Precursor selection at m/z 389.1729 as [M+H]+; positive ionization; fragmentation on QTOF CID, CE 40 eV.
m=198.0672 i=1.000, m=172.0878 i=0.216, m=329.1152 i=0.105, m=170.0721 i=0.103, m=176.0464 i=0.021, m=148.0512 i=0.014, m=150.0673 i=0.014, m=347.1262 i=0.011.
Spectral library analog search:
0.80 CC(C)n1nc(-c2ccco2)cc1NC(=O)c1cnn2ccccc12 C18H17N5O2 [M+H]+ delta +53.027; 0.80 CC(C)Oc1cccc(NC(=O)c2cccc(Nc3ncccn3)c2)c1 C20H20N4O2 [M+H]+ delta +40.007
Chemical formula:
C21H20N6O2
State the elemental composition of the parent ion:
C21H21N6O2+
Can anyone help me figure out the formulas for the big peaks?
329.1152 C18H13N6O+, 198.0672 C11H8N3O+, 172.0878 C10H10N3+, 170.0721 C10H8N3+
Substructures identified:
amide; aniline nitrogen; benzene ring; furan; pyrazole; pyrimidine
What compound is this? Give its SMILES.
C(C)(C)n1nc(-c2ccco2)cc1NC(=O)c1ccc(Nc2ncccn2)cc1
